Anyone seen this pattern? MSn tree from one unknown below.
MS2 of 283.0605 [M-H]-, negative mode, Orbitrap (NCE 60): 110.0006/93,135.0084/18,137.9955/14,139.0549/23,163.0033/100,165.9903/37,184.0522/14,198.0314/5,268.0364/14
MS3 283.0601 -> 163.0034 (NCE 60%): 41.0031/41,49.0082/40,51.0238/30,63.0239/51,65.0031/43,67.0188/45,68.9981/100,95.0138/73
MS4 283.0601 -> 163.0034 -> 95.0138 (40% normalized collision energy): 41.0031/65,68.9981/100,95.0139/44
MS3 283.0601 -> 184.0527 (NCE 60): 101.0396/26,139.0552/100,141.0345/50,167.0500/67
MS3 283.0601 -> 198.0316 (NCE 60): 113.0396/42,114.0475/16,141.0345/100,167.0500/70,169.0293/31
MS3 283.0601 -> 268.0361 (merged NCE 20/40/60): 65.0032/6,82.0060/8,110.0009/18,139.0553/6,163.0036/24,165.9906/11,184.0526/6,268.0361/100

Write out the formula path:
C16H11O5- -(C8H8O)-> C8H3O4-
C16H11O5- -(CH3)-> C15H8O5-
Give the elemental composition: C16H12O5. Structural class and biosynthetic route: Shikimates and Phenylpropanoids; Flavonoids; Flavones. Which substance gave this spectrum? Wogonin. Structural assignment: COc1c(O)cc(O)c2c(=O)cc(-c3ccccc3)oc12. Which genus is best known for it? Scutellaria.
